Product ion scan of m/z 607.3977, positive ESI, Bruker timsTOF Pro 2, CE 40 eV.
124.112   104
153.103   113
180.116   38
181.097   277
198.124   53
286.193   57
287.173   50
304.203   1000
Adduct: [2M+H]+. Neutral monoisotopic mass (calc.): 303.1947. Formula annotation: C17H25N3O2. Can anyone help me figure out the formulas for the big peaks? 304.203 C17H26N3O2+; 286.193 C17H24N3O+; 181.097 C9H13N2O2+; 153.103 C8H13N2O+; 124.112 C8H14N+. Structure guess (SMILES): CC(C)Cn1[nH]c(CC(=O)NC2C3C4CCC(C4)C23)cc1=O. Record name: 2-[1-(2-methylpropyl)-5-oxo-2,5-dihydro-1H-pyrazol-3-yl]-N-{tricyclo[3.2.1.0,2,4]octan-3-yl}acetamide.
